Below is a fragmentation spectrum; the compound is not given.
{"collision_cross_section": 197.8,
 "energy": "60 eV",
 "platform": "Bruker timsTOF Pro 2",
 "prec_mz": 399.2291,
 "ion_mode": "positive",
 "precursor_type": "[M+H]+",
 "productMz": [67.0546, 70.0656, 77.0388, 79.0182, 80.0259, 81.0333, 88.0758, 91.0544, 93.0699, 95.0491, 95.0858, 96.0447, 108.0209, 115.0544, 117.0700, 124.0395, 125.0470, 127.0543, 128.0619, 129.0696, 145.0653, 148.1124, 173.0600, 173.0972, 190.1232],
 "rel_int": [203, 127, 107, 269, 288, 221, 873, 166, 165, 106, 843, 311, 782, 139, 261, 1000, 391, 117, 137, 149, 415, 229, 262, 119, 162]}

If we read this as [M+H]+, the neutral should be 399.2291 - 1.0073 = 398.2218 Da.
Even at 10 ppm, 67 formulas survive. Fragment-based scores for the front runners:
C16H30N8O2S +1.5 ppm, 100%
C23H30N2O4 +3.2 ppm, 100%
C17H31N6O3P +5.8 ppm, 100%
Result: C23H30N2O4 (+3.2 ppm, RDBE 10). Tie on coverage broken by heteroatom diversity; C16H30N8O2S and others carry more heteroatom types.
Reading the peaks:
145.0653 C10H9O+, loss of C13H22N2O3
124.0395 C6H6NO2+, loss of C17H25NO2
108.0209 C6H4O2+, loss of C17H27N2O2
95.0858 C7H11+, loss of C16H20N2O4
88.0758 C4H10NO+, loss of C19H21NO3
Fragments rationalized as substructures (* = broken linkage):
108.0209 *Cc1ccc(C(*)=O)o1
95.0858 *CC1(*)CCCCC1
88.0758 *N1CCOCC1
Structure: O=C(NCC1(N2CCOCC2)CCCCC1)c1ccc(COc2ccccc2)o1 (C23H30N2O4).
